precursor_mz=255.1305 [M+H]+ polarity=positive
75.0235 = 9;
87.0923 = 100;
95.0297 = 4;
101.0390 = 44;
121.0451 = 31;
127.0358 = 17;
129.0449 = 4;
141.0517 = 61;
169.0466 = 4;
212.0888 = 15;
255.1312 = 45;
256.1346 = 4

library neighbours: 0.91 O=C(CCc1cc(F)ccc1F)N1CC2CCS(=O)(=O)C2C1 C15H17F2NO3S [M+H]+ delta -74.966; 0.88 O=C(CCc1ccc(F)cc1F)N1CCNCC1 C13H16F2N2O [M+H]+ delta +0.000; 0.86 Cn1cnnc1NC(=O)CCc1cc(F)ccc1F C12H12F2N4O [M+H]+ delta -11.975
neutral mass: 254.1231
formula: C13H16F2N2O
fragments: 212.0888 C11H12F2NO+, 169.0466 C9H7F2O+, 141.0517 C8H7F2+, 127.0358 C7H5F2+, 121.0451 C8H6F+, 101.0390 C8H5+, 95.0297 C6H4F+, 87.0923 C4H11N2+
smiles: O=C(CCc1cc(F)ccc1F)N1CCNCC1
instrument: Bruker timsTOF Pro 2
collision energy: stepped 20/40/60 eV
ccs: 153.1
